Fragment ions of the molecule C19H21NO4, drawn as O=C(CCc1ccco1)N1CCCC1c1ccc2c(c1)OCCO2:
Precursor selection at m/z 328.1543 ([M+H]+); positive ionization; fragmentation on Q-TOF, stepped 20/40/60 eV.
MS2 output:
strong (>30%): 189.0915 [C12H13O2+] 328.1550 [C19H22NO4+]
medium (5-30%): 70.0652 [C4H8N+] 81.0334 [C5H5O+] 115.0546 [C9H7+] 117.0701 [C9H9+] 118.0416 [C8H6O+] 145.0651 [C10H9O+] 149.0602 [C9H9O2+] 174.0681 [C11H10O2+] 192.1026 [C11H14NO2+] 206.1180 [C12H16NO2+]
Ion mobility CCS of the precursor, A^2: 176.9
